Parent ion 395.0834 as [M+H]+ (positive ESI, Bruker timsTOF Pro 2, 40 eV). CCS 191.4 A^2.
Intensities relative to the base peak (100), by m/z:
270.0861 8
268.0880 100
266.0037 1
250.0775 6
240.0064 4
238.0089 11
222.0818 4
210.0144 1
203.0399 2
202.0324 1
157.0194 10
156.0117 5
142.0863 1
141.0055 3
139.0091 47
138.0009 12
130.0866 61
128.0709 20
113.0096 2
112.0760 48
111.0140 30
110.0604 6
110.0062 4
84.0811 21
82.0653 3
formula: C18H19ClN2O4S
name: 1-(2-{2-[(4-chlorophenoxy)methyl]-1,3-thiazol-4-yl}acetyl)piperidine-3-carboxylic acid
smiles: O=C(O)C1CCCN(C(=O)Cc2csc(COc3ccc(Cl)cc3)n2)C1
